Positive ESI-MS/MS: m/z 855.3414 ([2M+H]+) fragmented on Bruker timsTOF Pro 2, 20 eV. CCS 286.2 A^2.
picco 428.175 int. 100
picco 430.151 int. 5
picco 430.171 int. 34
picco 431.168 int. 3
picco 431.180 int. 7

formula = C23H26ClN3O3
